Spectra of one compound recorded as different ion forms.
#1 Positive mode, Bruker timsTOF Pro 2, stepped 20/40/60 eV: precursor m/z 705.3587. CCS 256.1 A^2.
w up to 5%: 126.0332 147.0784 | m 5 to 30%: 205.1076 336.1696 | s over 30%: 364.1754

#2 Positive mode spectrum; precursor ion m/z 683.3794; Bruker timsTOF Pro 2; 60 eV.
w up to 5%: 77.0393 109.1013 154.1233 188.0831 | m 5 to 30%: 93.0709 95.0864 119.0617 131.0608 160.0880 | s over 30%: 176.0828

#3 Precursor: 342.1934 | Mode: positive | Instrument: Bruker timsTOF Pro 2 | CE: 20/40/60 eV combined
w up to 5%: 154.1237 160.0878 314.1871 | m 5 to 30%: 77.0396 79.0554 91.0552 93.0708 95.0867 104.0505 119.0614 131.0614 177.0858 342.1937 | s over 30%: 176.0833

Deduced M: 341.1847 from 705.3587 as [2M+Na]+, 341.1861 from 683.3794 as [2M+H]+, 341.1861 from 342.1934 as [M+H]+.
1. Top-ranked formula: C18H23N5O2
2. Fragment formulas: from the [2M+H]+ precursor, 154.1233 C9H16NO+; 95.0864 C7H11+; 93.0709 C7H9+; 77.0393 C6H5+
3. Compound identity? N-({5-oxaspiro[3.5]nonan-8-yl}methyl)-2-(5-phenyl-1H-1,2,3,4-tetrazol-1-yl)acetamide
4. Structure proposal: O=C(Cn1nnnc1-c1ccccc1)NCC1CCOC2(CCC2)C1
